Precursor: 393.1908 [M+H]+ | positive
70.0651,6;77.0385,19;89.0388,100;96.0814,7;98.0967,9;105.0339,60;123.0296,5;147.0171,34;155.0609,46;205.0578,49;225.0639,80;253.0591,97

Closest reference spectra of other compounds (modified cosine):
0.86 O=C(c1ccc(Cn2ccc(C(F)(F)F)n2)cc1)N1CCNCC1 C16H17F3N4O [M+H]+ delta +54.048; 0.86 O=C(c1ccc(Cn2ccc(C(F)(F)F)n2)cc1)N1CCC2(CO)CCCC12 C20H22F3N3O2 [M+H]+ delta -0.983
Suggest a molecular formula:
C20H23F3N4O
So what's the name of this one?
9-methyl-3-(4-{[3-(trifluoromethyl)-1H-pyrazol-1-yl]methyl}benzoyl)-3,9-diazabicyclo[4.2.1]nonane
Structure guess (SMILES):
CN1C2CCC1CN(C(=O)c1ccc(Cn3ccc(C(F)(F)F)n3)cc1)CC2
Instrument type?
Bruker timsTOF Pro 2
Energy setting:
60 eV
CCS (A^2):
195.4
